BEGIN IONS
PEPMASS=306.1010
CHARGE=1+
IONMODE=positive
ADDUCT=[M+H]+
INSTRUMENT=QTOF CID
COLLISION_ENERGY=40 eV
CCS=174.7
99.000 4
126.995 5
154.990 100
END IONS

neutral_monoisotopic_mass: 305.0931
Which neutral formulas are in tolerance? C15H16ClN3O2 (+2.0 ppm), C8H10F3N9O (-7.6 ppm), C18H12FN3O (-8.9 ppm), C10H18F3NO4S (+9.4 ppm); 50 CHNOPSFCl formulas within 10 ppm
Which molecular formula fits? C15H16ClN3O2
How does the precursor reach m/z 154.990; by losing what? C8H13N3
Q: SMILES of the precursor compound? CC(C)Oc1ccc(C(=O)NCc2cccnn2)c(Cl)c1
Best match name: 2-chloro-4-(propan-2-yloxy)-N-[(pyridazin-3-yl)methyl]benzamide
